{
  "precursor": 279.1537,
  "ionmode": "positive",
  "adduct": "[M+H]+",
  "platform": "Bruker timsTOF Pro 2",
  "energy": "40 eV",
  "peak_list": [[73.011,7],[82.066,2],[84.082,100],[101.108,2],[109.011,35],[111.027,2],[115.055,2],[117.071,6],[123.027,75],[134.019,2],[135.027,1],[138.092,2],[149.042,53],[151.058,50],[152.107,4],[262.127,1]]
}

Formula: C15H22N2OS
Smiles: CC(CSc1ccccc1)C(=O)NC1CCCNC1
